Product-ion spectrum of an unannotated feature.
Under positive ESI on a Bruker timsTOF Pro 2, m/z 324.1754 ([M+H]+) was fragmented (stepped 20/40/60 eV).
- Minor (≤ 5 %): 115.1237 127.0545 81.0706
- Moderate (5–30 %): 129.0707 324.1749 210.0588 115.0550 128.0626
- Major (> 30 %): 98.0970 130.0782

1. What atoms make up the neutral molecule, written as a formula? C16H25N3O2S
2. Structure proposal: NS(=O)(=O)c1ccc2c(c1)C(NC1CCCCNC1)CCC2
